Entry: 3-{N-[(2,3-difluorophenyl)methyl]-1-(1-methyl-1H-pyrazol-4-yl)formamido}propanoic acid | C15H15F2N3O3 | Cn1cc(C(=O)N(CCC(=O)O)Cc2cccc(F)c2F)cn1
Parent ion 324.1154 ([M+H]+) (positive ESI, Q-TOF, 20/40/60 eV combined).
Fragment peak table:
109.040=100,
127.036=8 <C7H5F2+>,
127.051=4,
156.063=5 <C8H8F2N+>,
198.073=3 <C10H10F2NO+>
Collision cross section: 168.3
